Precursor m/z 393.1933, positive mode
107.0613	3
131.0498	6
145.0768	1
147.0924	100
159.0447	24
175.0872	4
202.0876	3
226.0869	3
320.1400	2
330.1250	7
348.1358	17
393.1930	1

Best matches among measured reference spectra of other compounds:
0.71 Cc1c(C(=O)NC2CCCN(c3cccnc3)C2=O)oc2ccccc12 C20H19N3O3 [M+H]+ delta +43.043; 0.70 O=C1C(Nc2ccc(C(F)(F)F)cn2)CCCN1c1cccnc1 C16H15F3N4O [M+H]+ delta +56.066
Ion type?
[M+H]+
Neutral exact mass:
392.1848
Which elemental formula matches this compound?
C22H24N4O3
Product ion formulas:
348.1358 C20H18N3O3+, 159.0447 C10H7O2+, 147.0924 C9H11N2+
What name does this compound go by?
3-[(dimethylamino)methyl]-N-[2-oxo-1-(pyridin-3-yl)piperidin-3-yl]-1-benzofuran-2-carboxamide
Enter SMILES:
CN(C)Cc1c(C(=O)NC2CCCN(c3cccnc3)C2=O)oc2ccccc12
Instrument:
Bruker timsTOF Pro 2
Which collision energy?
40 eV
CCS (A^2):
191.7
